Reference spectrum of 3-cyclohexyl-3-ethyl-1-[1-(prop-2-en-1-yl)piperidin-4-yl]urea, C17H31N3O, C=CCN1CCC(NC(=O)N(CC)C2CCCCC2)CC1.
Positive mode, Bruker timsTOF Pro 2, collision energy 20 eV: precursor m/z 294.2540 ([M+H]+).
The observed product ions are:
productMz = [83.0861,114.1289,124.1131,128.1445,154.1236,159.1502,167.1190,294.2548]
i = [0.09,0.12,0.02,0.19,0.20,0.03,1.00,0.59]
ion = ["C6H11+","C7H16N+","C8H14N+","C8H18N+","C9H16NO+","","C9H15N2O+","C17H32N3O+"]
Collision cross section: 175.5
